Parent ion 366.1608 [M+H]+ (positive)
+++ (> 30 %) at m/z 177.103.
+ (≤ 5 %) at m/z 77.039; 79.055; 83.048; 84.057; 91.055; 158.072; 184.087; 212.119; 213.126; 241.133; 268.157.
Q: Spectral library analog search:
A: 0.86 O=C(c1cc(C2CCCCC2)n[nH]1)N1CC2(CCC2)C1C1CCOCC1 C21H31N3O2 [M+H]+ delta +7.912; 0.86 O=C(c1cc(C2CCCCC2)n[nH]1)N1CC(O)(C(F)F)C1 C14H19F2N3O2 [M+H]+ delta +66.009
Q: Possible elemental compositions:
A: C15H28ClN3O3S (-1.3 ppm), C24H19N3O (+1.9 ppm), C16H23N5O3S (+3.7 ppm), C10H24N9O2PS (+6.6 ppm), C9H26ClFN7O3P (+7.6 ppm); 67 CHNOPSFCl formulas within 10 ppm
Q: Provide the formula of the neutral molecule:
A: C16H23N5O3S
Q: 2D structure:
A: CS(=O)(=O)CCn1ccc(NC(=O)c2cc(C3CCCCC3)n[nH]2)n1
Q: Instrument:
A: Bruker timsTOF Pro 2
Q: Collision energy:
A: 60 eV
Q: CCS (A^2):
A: 192.7
